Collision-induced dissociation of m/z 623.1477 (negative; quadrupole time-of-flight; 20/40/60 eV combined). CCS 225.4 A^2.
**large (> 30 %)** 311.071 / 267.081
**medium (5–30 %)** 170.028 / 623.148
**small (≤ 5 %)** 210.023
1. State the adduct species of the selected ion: [2M-H]-
2. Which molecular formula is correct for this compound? C13H16N2O5S
3. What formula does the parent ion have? C26H31N4O10S2-
4. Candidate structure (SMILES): Cc1cc(C(=O)N2CCC(C(=O)O)C2)ccc1S(N)(=O)=O
5. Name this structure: 1-(3-methyl-4-sulfamoylbenzoyl)pyrrolidine-3-carboxylic acid
